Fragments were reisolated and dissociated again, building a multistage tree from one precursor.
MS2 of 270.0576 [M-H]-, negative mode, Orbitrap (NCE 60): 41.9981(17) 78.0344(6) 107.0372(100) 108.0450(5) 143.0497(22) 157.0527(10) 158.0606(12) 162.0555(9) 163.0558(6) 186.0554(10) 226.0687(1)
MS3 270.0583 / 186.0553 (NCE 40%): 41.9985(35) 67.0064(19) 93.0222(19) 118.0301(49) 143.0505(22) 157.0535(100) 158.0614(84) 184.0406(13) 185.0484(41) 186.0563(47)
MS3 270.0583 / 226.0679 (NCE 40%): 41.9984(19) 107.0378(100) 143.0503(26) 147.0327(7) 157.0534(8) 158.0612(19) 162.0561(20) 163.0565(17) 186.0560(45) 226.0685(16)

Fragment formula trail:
C12H10F2NO4-, minus CH2F2O2 gives C11H8NO2-
C12H10F2NO4-, minus CO2 gives C11H10F2NO2-
FORMULA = C12H11F2NO4
SMILES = O=C(O)c1cc(NC(=O)C2CC(F)(F)C2)ccc1O
NAME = 5-(3,3-difluorocyclobutaneamido)-2-hydroxybenzoic acid
